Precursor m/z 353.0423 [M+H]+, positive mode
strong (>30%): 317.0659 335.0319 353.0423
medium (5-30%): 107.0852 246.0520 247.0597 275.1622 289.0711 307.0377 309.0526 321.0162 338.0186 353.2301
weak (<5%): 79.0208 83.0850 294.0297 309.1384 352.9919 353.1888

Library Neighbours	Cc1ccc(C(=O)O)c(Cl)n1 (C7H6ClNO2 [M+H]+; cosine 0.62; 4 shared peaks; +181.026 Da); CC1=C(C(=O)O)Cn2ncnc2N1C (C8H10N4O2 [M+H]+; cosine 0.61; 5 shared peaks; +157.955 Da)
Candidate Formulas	C16H13ClO7 (+0.1 ppm), C12H10Cl2N8O (-1.2 ppm), C13H13ClF3N2O2P (-1.4 ppm), C10H16F3O6PS (-2.0 ppm); 76 CHNOPSFCl formulas within 5 ppm
Formula	C16H13ClO7
Fragments	335.0319 C16H12ClO6+, 317.0659 C16H13O7+, 247.0597 C13H11O5+
Class	Phenylpropanoids and polyketides > Isocoumarins and derivatives
Groups	ketone, phenol, alcohol, methoxy, benzene ring
Smiles	COC1=C(Cl)C(C)(O)c2c(oc(=O)c3c(O)cc(OC)cc23)C1=O
Name	(1R)-2-chloro-1,7-dihydroxy-3,9-dimethoxy-1-methylbenzo[c]chromene-4,6-dione
Reported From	Rhizopycnis vagum
Instrument	Orbitrap ID-X
Collision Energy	NCE 20
